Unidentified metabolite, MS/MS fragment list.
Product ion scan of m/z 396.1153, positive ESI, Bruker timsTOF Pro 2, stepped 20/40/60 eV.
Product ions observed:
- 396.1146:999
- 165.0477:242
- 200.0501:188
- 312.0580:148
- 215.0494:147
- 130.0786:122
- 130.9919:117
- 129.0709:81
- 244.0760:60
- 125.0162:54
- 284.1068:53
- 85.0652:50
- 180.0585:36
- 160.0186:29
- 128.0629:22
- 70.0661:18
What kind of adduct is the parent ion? [M+H]+. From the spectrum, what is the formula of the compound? C18H22ClN3O3S. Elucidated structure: O=S(=O)(c1cnn(C2CCOCC2)c1)N1CCCC1c1ccccc1Cl.
